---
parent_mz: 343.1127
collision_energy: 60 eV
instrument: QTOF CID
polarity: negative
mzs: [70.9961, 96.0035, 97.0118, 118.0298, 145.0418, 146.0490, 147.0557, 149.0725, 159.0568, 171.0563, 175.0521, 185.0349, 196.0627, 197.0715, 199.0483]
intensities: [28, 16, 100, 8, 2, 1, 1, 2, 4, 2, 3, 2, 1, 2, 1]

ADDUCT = [M-H]-
FORMULA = C18H20N2O3S
GROUPS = amide, alcohol, benzene ring, piperidine, thiophene
SMILES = Cc1ccsc1C(=O)Nc1cccc(C(=O)N2CCCC(O)C2)c1
